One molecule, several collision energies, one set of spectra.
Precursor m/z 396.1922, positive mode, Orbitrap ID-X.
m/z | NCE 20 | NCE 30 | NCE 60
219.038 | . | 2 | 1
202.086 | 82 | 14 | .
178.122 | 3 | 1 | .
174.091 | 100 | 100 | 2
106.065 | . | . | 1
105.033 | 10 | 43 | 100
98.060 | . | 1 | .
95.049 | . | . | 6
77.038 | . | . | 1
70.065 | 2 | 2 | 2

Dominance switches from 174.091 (C11H12NO+) to 105.033 (C7H5O+) across the collision energy range.
- How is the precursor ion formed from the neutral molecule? [M+H]+
- What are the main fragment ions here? 202.086 C12H12NO2+; 174.091 C11H12NO+; 105.033 C7H5O+
- Predicted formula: C22H25N3O4
- Best-matching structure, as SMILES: O=C(NC1CCN(C(=O)c2ccoc2)CC1)C1CCCN1C(=O)c1ccccc1
